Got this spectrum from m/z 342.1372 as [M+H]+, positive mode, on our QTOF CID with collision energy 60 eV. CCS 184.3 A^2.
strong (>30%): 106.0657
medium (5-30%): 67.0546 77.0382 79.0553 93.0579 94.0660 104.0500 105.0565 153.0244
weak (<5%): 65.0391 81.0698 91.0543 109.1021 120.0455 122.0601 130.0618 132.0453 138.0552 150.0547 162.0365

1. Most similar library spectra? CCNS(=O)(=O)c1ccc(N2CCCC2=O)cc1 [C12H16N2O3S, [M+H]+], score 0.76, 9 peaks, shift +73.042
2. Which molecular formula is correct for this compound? C16H23NO5S
3. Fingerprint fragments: 91.0543 = benzyl/tropylium; 77.0382 = phenyl
4. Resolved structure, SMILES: CC1(C)CCCC(CS(=O)(=O)Nc2ccc(CC(=O)O)cc2)O1
